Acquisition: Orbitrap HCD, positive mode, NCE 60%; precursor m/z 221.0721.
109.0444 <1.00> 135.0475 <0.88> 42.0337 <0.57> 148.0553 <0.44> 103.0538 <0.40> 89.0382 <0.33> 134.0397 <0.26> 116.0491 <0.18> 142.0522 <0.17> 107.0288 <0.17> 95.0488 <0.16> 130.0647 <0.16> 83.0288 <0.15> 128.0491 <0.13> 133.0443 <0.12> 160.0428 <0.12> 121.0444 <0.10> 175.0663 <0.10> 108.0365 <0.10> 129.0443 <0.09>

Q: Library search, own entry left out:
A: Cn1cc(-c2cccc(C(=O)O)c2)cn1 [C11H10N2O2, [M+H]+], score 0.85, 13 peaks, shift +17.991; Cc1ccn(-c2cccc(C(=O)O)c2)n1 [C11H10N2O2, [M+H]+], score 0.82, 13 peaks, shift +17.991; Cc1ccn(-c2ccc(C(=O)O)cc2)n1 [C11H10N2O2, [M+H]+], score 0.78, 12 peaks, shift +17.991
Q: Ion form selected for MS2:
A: [M+H]+
Q: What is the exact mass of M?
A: 220.0648
Q: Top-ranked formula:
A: C11H9FN2O2
Q: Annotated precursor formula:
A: C11H10FN2O2+
Q: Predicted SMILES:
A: c1(C(=O)O)cc(-c2cnn(C)c2)ccc1F
Q: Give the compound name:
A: 2-fluoro-5-(1-methyl-1H-pyrazol-4-yl)benzoic acid
